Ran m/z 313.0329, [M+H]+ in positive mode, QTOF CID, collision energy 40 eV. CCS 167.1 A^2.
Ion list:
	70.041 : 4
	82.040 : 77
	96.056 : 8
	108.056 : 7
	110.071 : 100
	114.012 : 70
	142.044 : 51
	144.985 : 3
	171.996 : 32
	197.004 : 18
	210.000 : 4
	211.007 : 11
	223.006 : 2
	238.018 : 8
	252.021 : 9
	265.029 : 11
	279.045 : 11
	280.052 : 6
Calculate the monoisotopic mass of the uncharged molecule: 312.0248
What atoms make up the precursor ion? C12H11ClFN4OS+
Identify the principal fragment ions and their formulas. 142.044 C5H8N3S+, 114.012 C3H4N3S+, 110.071 C5H8N3+, 108.056 C5H6N3+, 96.056 C4H6N3+, 82.040 C3H4N3+, 70.041 C2H4N3+
How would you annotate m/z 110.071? C5H8N3+
To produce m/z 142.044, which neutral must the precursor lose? C7H3ClFNO
Deduce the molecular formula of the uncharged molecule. C12H10ClFN4OS
RDBE: 9
Functional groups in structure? thioether, benzene ring, aryl fluoride, aryl chloride
Resolved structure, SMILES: CCn1ncnc1CSc1nc2cc(F)cc(Cl)c2o1
Compound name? 7-chloro-2-{[(1-ethyl-1H-1,2,4-triazol-5-yl)methyl]sulfanyl}-5-fluoro-1,3-benzoxazole
